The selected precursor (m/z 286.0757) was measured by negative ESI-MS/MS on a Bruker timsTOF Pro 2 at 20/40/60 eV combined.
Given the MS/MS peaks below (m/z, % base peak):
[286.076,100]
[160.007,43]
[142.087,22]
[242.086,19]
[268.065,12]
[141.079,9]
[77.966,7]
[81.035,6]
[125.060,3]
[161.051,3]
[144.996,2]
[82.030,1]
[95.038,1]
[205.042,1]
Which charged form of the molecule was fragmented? [M-H]-
In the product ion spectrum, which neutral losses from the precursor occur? H2O (water) to 268.065; CO2 (carbon dioxide) to 242.086
Give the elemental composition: C12H17NO5S
Suggested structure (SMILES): Cc1ccc(S(=O)(=O)NC2CCC(CC(=O)O)C2)o1
